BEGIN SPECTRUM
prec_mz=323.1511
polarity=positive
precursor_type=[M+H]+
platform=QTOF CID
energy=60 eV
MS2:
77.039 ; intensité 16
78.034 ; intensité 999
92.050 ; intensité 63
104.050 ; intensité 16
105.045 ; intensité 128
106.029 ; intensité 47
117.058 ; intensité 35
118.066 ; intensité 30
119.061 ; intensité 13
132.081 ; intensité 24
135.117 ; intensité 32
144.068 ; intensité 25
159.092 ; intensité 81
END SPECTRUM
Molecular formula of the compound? C18H18N4O2. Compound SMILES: CC(C)C(NC(=O)c1ccccn1)c1nc(-c2ccccc2)no1. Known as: N-[2-methyl-1-(3-phenyl-1,2,4-oxadiazol-5-yl)propyl]pyridine-2-carboxamide.
